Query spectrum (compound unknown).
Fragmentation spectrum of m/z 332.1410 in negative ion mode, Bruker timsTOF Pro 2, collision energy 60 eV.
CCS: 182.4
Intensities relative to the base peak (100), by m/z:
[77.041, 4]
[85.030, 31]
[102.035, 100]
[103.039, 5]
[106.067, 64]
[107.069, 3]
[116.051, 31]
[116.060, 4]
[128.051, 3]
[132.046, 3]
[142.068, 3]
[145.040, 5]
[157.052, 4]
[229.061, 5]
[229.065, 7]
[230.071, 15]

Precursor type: [M-H]-. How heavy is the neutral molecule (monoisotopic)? 333.1477. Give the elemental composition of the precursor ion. C20H18N3O2-. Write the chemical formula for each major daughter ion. 230.071 C15H8N3-, 157.052 C10H7NO-, 145.040 C8H5N2O-, 128.051 C9H6N-, 116.051 C8H6N-, 106.067 C7H8N-, 102.035 C7H4N-, 77.041 C6H5-. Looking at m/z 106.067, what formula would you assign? C7H8N-. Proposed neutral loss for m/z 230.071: C5H10O2. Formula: C20H19N3O2. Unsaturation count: 13. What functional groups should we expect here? amide, nitrile, benzene ring. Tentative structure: CN(C(=O)C1CC1)c1ccccc1C(=O)NCc1ccc(C#N)cc1.
